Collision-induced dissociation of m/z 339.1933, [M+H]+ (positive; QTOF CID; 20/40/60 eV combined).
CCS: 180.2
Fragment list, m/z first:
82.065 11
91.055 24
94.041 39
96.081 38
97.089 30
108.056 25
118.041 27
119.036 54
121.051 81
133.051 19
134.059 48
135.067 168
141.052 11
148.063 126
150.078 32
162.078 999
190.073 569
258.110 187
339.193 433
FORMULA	C18H22N6O
NAME	2-[methyl(7H-purin-6-yl)amino]-N-(2-phenylbutyl)acetamide
SMILES	CCC(CNC(=O)CN(C)c1ncnc2nc[nH]c12)c1ccccc1
